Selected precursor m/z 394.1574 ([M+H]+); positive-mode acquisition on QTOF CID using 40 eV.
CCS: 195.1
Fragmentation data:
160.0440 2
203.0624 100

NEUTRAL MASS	393.1489
CANDIDATE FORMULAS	C22H20FN3O3 (+3.2 ppm), C17H18F3N7O (-6.0 ppm), C17H29ClFN3S2 (+6.6 ppm), C20H28NO3PS (-6.7 ppm), C17H23N5O4S (+7.8 ppm); 118 CHNOPSFCl formulas within 10 ppm
FORMULA	C22H20FN3O3
SMILES	c1(C(=O)N2Cc3ccccc3CC2C(=O)OC)cc(C)n(-c2cccc(F)c2)n1
